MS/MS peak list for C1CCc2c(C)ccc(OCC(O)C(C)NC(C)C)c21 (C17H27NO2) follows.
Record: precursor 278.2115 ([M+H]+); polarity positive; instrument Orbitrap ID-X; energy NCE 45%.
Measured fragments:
dominant (above 30% of base peak): 70.0650 [C4H8N+]; 72.0807 [C4H10N+]; 86.0963 [C5H12N+]; 130.1226 [C7H16NO+]; 131.0855 [C10H11+]; 145.1013 [C11H13+]; 161.0962 [C11H13O+]; 201.1276 [C14H17O+]
intermediate (5-30%): 44.0495 [C2H6N+]; 58.0651 [C3H8N+]; 60.0807 [C3H10N+]; 88.0756 [C4H10NO+]; 105.0698 [C8H9+]; 112.1120 [C7H14N+]; 119.0855 [C9H11+]; 147.0805 [C10H11O+]; 149.0962 [C10H13O+]; 173.0964 [C12H13O+]; 173.1327 [C13H17+]; 183.1172 [C14H15+]
